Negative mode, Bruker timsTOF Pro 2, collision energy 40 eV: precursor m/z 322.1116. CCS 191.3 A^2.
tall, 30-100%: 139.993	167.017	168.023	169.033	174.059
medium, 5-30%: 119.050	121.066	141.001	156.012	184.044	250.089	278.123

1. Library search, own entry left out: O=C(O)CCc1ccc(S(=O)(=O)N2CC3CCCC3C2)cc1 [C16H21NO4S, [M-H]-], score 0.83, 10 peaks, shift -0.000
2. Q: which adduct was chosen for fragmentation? [M-H]-
3. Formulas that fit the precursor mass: C16H21NO4S (-0.8 ppm), C9H15F6N5O (+2.5 ppm), C17H17N5S (-4.9 ppm), C8H17F4N5O4 (-8.6 ppm); 44 CHNOPSFCl formulas within 10 ppm
4. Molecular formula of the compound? C16H21NO4S
5. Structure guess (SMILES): CC1=C(C)CN(S(=O)(=O)c2ccc(CCC(=O)O)cc2)CC1
6. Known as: 3-{4-[(4,5-dimethyl-1,2,3,6-tetrahydropyridin-1-yl)sulfonyl]phenyl}propanoic acid
